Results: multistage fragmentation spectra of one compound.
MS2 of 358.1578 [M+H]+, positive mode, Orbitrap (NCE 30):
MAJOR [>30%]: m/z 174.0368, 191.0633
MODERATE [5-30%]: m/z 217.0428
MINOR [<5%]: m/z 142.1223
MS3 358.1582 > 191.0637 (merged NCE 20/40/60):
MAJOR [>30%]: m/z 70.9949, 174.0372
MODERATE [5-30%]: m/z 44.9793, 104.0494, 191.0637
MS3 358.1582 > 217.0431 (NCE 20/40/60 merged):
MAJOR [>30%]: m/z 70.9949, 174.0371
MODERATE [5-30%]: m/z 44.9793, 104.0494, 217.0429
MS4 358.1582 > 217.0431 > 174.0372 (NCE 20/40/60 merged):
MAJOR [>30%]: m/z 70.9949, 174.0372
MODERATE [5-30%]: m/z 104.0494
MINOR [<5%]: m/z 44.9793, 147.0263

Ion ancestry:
C19H24N3O2S+ -(C9H13NO2)-> C10H11N2S+
C19H24N3O2S+ -(C8H15NO)-> C11H9N2OS+ -(CHNO)-> C10H8NS+
1. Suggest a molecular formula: C19H23N3O2S
2. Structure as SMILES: C1(NC(=O)NCc2csc(-c3ccccc3)n2)CCCC2OCCC12
3. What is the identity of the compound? 1-(octahydro-1-benzofuran-4-yl)-3-[(2-phenyl-1,3-thiazol-4-yl)methyl]urea
